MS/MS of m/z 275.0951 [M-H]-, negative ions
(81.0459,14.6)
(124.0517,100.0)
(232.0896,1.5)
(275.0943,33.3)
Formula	C13H13FN4O2
Precursor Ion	C13H12FN4O2-
Rdbe	9
Smiles	Cc1cc(NC(=O)CCc2cncc(F)c2)nc(=O)[nH]1
Instrument	Bruker timsTOF Pro 2
Collision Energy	20/40/60 eV combined
Ccs	166.5
